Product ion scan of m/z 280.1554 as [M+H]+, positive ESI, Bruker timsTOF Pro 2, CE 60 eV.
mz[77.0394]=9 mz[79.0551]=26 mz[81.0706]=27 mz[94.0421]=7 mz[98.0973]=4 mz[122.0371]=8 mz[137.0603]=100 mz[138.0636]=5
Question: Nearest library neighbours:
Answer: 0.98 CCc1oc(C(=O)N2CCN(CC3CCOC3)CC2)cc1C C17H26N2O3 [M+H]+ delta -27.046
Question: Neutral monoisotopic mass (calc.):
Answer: 279.1471
Question: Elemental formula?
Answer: C15H21NO4
Question: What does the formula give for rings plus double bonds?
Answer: 6
Question: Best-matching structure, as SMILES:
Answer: CCc1oc(C(=O)NC2(C(=O)O)CCCCC2)cc1C
